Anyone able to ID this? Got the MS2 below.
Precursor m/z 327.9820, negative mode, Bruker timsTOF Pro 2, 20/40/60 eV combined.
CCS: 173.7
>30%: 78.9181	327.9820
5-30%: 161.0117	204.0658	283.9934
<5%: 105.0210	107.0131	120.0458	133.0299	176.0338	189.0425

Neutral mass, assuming [M-H]-: 327.9820 + 1.0073 = 328.9893 Da.
Elemental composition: C12H12BrNO5, -1.8 ppm, RDBE 7.
Top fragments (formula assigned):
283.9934 C11H11BrNO3-, loss of carbon dioxide (CO2)
204.0658 C11H10NO3-, loss of CHBrO2
78.9181 Br-, loss of C12H11NO5; bromide
Portions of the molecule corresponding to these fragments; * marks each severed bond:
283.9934 *C(C)NC(=O)c1cc(Br)c2c(c1)OCCO2
204.0658 *c1cc(C(=O)NC(*)C)cc2c1OCCO2
The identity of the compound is CC(NC(=O)c1cc(Br)c2c(c1)OCCO2)C(=O)O, formula C12H12BrNO5.
